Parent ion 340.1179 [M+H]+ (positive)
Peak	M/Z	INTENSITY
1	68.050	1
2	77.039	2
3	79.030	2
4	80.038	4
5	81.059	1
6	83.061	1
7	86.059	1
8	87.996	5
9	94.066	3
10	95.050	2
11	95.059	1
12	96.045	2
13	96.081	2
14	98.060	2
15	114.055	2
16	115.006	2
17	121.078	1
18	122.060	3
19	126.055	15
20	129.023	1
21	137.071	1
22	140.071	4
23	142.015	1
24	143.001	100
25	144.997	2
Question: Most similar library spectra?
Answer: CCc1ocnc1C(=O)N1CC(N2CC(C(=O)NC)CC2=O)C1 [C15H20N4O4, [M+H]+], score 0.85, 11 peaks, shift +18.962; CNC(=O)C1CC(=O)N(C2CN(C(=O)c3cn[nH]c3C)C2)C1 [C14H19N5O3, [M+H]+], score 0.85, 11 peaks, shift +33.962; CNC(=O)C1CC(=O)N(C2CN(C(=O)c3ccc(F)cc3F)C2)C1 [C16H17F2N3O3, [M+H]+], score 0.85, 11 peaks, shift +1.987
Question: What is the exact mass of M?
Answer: 339.1098
Question: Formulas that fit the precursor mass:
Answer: C11H19ClFN5O4 (-1.0 ppm), C14H18ClN5O3 (+2.4 ppm), C13H18N5O4P (+2.9 ppm), C13H19F2NO7 (-6.9 ppm), C11H18FN3O8 (+8.3 ppm); 68 CHNOPSFCl formulas within 10 ppm
Question: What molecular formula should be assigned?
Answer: C14H18ClN5O3
Question: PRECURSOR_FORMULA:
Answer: C14H19ClN5O3+
Question: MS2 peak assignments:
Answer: 143.001 C5H4ClN2O+, 126.055 C6H8NO2+, 80.038 C4H4N2+
Question: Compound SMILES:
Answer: CNC(=O)C1CC(=O)N(C2CN(C(=O)c3c(Cl)cnn3C)C2)C1
Question: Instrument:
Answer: Bruker timsTOF Pro 2
Question: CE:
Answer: 60 eV
Question: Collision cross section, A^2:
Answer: 260.3
